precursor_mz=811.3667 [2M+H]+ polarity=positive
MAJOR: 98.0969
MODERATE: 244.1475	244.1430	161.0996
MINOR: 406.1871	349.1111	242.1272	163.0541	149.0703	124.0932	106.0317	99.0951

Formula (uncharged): C22H23N5O3
The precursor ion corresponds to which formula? C44H47N10O6+
Elucidated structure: O=C(NCC(=O)N1CCCCCC1c1noc(-c2ccccc2)n1)c1cccnc1
Instrument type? Bruker timsTOF Pro 2
Collision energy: 60 eV
Collision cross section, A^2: 282.8
